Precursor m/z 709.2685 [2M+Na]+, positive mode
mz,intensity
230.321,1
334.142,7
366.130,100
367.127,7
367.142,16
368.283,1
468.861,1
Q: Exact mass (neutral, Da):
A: 343.1395
Q: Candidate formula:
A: C17H20F3NO3
Q: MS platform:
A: Bruker timsTOF Pro 2
Q: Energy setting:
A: 60 eV
Q: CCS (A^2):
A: 241.6
